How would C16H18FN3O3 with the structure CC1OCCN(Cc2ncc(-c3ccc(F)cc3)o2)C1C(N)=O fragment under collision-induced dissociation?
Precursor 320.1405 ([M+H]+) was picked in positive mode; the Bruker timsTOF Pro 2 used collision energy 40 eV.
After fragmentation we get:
-----
99.0686;57 <C5H9NO+>
100.0765;119 <C5H10NO+>
101.0396;47
112.0768;54 <C6H10NO+>
121.0459;1000
123.0254;36
176.0520;282 <C10H7FNO+>
178.0678;30 <C10H9FNO+>
-----
Collision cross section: 174.4
